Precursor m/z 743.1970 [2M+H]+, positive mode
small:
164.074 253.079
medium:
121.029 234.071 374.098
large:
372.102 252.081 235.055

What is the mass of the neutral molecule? 371.0940
Predicted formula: C18H17N3O4S
Identify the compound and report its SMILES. Cc1oc(-c2cccs2)nc1C(=O)NCCNC(=O)c1ccc(O)cc1
MS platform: Bruker timsTOF Pro 2
Which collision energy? 20/40/60 eV combined
Collision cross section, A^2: 259.4
